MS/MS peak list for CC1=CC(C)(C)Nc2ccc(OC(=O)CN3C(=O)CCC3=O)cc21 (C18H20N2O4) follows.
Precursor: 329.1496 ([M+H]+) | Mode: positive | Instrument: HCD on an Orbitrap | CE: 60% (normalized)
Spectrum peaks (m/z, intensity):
m/z, intensidade, atribuição
84.0440, 98, C4H6NO+
112.0389, 58, C5H6NO2+
134.0597, 17, C8H8NO+
148.0753, 44, C9H10NO+
160.0753, 19, C10H10NO+
174.0911, 20, C11H12NO+
175.0987, 12, C11H13NO+
190.1224, 100, C12H16NO+
